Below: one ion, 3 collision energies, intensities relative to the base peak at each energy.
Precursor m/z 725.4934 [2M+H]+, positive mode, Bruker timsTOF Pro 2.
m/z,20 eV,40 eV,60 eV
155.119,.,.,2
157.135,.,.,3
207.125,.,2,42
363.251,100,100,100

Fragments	363.251 C18H31N6O2+; 207.125 C10H15N4O+
Formula	C18H30N6O2
Smiles	CCCN1CCCN(C(=O)NC2CCc3nnc(C(C)C)n3C2)CC1=O
Name	3-oxo-N-[3-(propan-2-yl)-5H,6H,7H,8H-[1,2,4]triazolo[4,3-a]pyridin-6-yl]-4-propyl-1,4-diazepane-1-carboxamide
